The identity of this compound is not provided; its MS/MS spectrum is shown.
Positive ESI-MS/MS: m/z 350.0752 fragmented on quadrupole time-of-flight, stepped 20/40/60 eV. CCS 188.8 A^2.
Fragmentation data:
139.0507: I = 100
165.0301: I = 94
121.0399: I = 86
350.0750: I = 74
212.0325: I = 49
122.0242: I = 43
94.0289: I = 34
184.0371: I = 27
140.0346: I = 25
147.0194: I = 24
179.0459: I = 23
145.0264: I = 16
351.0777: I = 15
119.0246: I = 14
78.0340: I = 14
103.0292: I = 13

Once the [M+H]+ adduct is accounted for, M = 350.0752 - 1.0073 = 349.0679 Da.
Of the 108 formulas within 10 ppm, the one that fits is C16H10F3N3O3 (+1.4 ppm, RDBE 12).
Observed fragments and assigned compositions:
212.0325 C10H5F3NO+, loss of C6H6N2O2
184.0371 C9H5F3N+, loss of C7H6N2O3
145.0264 C7H4F3+, loss of C9H7N3O3
139.0507 C6H7N2O2+, loss of C10H4F3NO
122.0242 C6H4NO2+, loss of C10H7F3N2O
121.0399 C6H5N2O+, loss of C10H6F3NO2
119.0246 C6H3N2O+, loss of C10H8F3NO2
94.0289 C5H4NO+, loss of C11H7F3N2O2
78.0340 C5H4N+, loss of C11H7F3N2O3
Hence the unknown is O=C(Nc1cc(-c2ccc(C(F)(F)F)cc2)no1)c1cc[nH]c(=O)c1, corresponding to C16H10F3N3O3.
